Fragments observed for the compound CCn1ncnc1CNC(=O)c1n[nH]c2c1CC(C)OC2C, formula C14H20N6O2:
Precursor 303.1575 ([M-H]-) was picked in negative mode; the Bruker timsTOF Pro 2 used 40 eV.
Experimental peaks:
major (above 30% of base peak): 259.134 107.061 | moderate (5-30%): 245.094 231.101 206.094 96.059 | minor (below 5%): 162.069 69.046
CCS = 185.4
